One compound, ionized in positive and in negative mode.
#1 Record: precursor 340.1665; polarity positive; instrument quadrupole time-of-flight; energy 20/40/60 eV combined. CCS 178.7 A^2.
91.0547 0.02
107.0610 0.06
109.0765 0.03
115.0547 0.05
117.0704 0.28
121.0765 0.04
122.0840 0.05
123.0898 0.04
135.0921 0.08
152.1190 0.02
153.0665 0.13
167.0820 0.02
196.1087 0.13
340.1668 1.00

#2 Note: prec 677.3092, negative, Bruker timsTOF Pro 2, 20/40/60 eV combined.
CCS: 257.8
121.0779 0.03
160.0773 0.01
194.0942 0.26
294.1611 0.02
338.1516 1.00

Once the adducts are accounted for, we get 339.1592 from 340.1665 as [M+H]+; 339.1582 from 677.3092 as [2M-H]-.
Question: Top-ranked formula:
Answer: C19H21N3O3
Question: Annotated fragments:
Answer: from the [2M-H]- precursor, 338.1516 C19H20N3O3-; 194.0942 C9H12N3O2-; 121.0779 C7H9N2-
Question: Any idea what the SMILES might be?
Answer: C(=O)(C1CCc2ccccc21)N1CC(C(=O)O)C(c2cncn2C)C1
